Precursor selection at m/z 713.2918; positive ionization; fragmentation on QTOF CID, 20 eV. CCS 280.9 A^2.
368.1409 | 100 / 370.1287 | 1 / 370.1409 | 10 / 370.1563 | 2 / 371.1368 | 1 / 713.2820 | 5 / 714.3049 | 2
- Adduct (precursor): [2M+Na]+
- Which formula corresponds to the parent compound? C18H23N3O2S
- Total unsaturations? 9
